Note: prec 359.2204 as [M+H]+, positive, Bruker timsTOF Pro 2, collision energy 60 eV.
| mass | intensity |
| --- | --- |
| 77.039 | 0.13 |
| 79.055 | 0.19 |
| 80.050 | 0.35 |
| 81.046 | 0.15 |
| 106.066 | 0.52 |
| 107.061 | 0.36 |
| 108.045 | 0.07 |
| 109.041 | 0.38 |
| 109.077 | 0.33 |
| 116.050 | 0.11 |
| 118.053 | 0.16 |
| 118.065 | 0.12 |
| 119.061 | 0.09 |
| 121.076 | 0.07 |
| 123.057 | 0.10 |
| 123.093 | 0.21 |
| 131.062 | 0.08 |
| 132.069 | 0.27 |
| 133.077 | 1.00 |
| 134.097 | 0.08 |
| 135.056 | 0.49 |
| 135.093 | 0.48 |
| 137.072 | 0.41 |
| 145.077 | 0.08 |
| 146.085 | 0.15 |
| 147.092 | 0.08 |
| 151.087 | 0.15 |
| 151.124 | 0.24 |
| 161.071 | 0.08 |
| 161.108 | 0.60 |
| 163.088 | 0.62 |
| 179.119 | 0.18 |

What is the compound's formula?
C18H26N6O2
What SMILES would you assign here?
CCn1cc(C(=O)N2CCCC(n3ccnn3)C2)c(C2CCOCC2)n1
